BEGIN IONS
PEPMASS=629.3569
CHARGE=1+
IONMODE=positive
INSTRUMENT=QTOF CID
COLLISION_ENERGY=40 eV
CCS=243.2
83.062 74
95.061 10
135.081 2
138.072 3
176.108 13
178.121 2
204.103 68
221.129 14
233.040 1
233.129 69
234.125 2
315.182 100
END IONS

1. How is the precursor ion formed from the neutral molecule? [2M+H]+
2. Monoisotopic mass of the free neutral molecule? 314.1743
3. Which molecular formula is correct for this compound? C17H22N4O2
4. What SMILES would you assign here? Cc1n[nH]cc1CNC(=O)N1CCC(c2ccc(O)cc2)CC1
